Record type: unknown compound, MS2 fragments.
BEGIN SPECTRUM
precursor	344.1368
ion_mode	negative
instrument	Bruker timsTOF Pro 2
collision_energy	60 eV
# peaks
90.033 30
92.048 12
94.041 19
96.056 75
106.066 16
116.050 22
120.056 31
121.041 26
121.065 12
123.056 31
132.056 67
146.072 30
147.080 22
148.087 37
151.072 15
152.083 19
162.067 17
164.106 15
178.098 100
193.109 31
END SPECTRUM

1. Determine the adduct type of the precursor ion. [M-H]-
2. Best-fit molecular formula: C16H19N5O4
3. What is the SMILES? COCc1nc(C2CCCCN2C(=O)c2ccc(C(=O)O)cn2)n[nH]1
